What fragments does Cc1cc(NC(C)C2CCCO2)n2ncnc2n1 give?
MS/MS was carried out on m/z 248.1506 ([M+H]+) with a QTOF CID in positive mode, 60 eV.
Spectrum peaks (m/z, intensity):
   Product m/z         height            Ion
       67.0292              7
       68.0243              4
       69.0328              2         C4H5O+
       82.0397              5
      108.0567              8
      109.0515            100
      150.0778             17        C6H8N5+
CCS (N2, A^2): 156.8
